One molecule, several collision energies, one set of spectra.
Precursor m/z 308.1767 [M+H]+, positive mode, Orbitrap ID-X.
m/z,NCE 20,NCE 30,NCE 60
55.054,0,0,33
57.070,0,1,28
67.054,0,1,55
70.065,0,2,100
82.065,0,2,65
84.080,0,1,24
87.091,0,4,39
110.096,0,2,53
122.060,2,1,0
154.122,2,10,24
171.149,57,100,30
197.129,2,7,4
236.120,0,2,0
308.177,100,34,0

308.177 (C16H23FN3O2+) rules the low-energy spectrum, and 70.065 (C4H8N+) rules the high-energy one.
FRAGMENTS: 171.149 C9H19N2O+, 154.122 C9H16NO+, 110.096 C7H12N+, 87.091 C4H11N2+, 84.080 C5H10N+, 82.065 C5H8N+, 70.065 C4H8N+, 67.054 C5H7+
FORMULA: C16H22FN3O2
SMILES: O=C(Nc1ccccc1F)NC1CCN(C2CCOCC2)C1
